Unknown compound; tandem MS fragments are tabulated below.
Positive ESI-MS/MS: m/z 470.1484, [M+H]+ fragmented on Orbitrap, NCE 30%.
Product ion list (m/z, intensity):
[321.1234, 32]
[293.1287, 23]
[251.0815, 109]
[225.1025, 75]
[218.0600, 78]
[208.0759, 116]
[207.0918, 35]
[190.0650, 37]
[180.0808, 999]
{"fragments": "251.0815 C15H11N2O2+, 208.0759 C14H10NO+, 180.0808 C13H10N+", "formula": "C22H20F5N3O3", "groups": "amide, lactam, benzene ring, trifluoromethyl", "smiles": "CC(C)(C(=O)NCC(F)(F)C(F)(F)F)C(=O)NC1C(=O)Nc2ccccc2-c2ccccc21"}
